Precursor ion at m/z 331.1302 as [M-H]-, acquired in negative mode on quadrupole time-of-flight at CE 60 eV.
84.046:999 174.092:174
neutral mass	332.1372
candidate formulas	C17H20N2O5 (+0.8 ppm), C18H16N6O (-3.3 ppm), C16H23F2O3P (+6.6 ppm); 61 CHNOPSFCl formulas within 10 ppm
formula	C17H20N2O5
fragments	174.092 C11H12NO-, 84.046 C4H6NO-
rdbe	9
name	4-{3-[(2-oxopyrrolidin-1-yl)methyl]benzoyl}morpholine-3-carboxylic acid
smiles	N1(C(=O)c2cccc(CN3CCCC3=O)c2)CCOCC1C(=O)O
